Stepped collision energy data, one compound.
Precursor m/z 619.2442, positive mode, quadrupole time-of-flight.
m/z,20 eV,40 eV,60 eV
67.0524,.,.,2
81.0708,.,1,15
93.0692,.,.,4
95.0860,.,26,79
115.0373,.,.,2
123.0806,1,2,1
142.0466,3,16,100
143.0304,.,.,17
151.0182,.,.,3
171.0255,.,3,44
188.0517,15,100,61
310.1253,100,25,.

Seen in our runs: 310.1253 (C16H18F2NO3+) tops the low-energy scan, 142.0466 (C7H6F2N+) tops the high-energy scan.
ADDUCT	[2M+H]+
FRAGMENTS	310.1253 C16H18F2NO3+, 188.0517 C8H8F2NO2+, 171.0255 C8H5F2O2+, 143.0304 C7H5F2O+, 142.0466 C7H6F2N+, 95.0860 C7H11+, 81.0708 C6H9+
FORMULA	C16H17F2NO3
SMILES	O=C(CC1=CCCCC1)NC(C(=O)O)c1cc(F)ccc1F
NAME	2-[2-(cyclohex-1-en-1-yl)acetamido]-2-(2,5-difluorophenyl)acetic acid
